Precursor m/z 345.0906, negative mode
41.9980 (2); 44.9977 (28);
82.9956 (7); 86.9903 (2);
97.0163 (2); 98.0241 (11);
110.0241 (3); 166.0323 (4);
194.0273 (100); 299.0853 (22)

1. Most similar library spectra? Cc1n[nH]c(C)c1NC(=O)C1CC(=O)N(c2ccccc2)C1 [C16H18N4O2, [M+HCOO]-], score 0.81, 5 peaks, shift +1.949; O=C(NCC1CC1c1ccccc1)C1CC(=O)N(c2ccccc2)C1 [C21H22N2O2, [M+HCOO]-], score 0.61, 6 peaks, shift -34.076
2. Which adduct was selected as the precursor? [M+HCOO]-
3. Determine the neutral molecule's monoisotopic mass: 300.0932
4. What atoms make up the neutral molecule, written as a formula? C16H16N2O2S
5. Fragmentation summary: 299.0853 C16H15N2O2S-; 194.0273 C9H8NO2S-; 166.0323 C8H8NOS-; 110.0241 C5H4NO2-; 98.0241 C4H4NO2-; 82.9956 C4H3S-
6. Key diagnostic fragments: 41.9980 = cyanate
7. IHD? 10
8. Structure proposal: O=C(NCc1cccs1)C1CC(=O)N(c2ccccc2)C1
9. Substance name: 5-oxo-1-phenyl-N-(thiophen-2-ylmethyl)pyrrolidine-3-carboxamide
10. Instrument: Orbitrap ID-X
11. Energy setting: NCE 15/20/60 merged
